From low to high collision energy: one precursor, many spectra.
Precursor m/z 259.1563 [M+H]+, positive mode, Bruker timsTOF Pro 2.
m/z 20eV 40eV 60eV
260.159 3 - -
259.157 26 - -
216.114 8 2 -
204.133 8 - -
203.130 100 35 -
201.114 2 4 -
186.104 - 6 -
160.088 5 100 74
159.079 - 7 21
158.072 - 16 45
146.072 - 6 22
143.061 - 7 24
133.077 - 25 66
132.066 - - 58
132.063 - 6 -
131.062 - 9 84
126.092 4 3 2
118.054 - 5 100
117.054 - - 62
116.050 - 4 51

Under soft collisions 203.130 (C11H15N4+) leads; under hard collisions 118.054 (C7H6N2+) leads.
Fragments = 203.130 C11H15N4+; 160.088 C9H10N3+; 158.072 C9H8N3+; 146.072 C8H8N3+; 143.061 C9H7N2+; 131.062 C8H7N2+; 118.054 C7H6N2+
Formula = C14H18N4O
Smiles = CCC(=O)N1CCN(c2cccc3[nH]ncc23)CC1
Name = 1-[4-(1H-indazol-4-yl)piperazin-1-yl]propan-1-one
